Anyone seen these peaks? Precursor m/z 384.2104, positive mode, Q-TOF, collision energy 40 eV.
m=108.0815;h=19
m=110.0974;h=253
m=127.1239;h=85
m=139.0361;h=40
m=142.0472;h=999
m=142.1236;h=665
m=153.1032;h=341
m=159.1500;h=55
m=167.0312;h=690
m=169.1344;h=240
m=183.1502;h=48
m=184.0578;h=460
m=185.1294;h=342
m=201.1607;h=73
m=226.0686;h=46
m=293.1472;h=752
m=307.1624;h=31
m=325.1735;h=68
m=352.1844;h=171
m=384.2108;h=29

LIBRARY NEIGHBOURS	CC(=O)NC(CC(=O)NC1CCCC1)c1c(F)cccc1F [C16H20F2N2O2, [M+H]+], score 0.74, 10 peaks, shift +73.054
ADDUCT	[M+H]+
FORMULA	C19H27F2N3O3
FRAGMENTS	293.1472 C16H19F2N2O+, 167.0312 C9H5F2O+, 142.0472 C7H6F2N+
RDBE	7
NAME	3-(2,6-difluorophenyl)-3-acetamido-N-{[4-(methoxymethyl)piperidin-4-yl]methyl}propanamide
SMILES	COCC1(CNC(=O)CC(NC(C)=O)c2c(F)cccc2F)CCNCC1
